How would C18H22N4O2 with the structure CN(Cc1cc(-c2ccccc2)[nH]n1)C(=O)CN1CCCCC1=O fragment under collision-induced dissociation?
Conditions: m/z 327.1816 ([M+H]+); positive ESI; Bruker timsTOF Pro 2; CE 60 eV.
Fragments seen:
(84.0807, 100) [C5H10N+]; (112.0761, 37) [C6H10NO+]; (157.0762, 15) [C10H9N2+]; (128.0626, 13); (129.0695, 7); (127.0548, 5)
